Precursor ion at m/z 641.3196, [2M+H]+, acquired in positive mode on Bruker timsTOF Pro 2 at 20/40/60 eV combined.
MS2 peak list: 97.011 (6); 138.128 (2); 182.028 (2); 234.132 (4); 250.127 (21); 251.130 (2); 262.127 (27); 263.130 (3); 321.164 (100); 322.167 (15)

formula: C17H24N2O2S
smiles: CC(=O)NCc1ccc(C(=O)N2CCC(C)C3(CCC3)C2)s1
